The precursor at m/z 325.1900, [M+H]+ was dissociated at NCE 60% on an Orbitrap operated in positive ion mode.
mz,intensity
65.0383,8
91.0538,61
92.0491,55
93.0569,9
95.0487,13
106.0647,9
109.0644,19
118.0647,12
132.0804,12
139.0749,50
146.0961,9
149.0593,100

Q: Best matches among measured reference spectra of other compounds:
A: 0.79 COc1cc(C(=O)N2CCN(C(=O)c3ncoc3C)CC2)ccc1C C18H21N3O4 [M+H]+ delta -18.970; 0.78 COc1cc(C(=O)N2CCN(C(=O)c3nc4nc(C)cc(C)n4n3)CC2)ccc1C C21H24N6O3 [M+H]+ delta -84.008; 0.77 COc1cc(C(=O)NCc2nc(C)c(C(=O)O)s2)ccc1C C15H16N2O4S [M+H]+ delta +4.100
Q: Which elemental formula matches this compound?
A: C20H24N2O2
Q: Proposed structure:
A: COc1cc(C(=O)N2CCC(Cc3cccnc3)CC2)ccc1C
